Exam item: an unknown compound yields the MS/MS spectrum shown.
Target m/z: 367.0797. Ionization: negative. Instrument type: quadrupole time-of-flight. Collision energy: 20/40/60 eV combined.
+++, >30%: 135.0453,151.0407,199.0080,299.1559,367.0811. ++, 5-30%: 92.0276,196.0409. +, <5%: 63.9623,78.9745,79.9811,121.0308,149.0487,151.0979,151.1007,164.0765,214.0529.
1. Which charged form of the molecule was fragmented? [M-H]-
2. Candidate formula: C16H20N2O4S2
3. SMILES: COC(=O)c1ccc(S(=O)(=O)NCC(c2cccs2)N(C)C)cc1
